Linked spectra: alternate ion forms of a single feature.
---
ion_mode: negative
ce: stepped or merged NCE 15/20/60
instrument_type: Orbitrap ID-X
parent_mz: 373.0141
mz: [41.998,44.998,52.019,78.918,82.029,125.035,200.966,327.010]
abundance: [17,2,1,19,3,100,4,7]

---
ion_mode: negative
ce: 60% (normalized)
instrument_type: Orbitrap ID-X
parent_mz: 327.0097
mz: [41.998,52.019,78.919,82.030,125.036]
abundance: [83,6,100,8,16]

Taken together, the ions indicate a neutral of 328.0159 from 373.0141 as [M+HCOO]-, 328.0170 from 327.0097 as [M-H]-.
Q: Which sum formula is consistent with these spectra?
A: C11H13BrN4O3
Q: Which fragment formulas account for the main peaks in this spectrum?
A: from the [M-H]- precursor, 125.036 C5H5N2O2-; 82.030 C4H4NO-; 78.919 Br-; 52.019 C3H2N-; 41.998 CNO-
Q: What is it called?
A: 1-{[(5-bromo-1-methyl-2-oxo-1,2-dihydropyridin-3-yl)carbamoyl]amino}cyclopropane-1-carboxamide
Q: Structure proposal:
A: Cn1cc(Br)cc(NC(=O)NC2(C(N)=O)CC2)c1=O
